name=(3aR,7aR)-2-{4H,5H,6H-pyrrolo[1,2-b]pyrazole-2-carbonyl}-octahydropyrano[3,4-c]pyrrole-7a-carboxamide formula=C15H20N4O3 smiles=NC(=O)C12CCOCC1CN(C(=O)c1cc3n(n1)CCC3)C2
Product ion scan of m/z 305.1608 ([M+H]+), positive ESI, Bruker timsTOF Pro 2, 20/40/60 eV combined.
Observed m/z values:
**major (above 30% of base peak)** 135.056, 305.162
**moderate (5-30%)** 77.039, 260.140
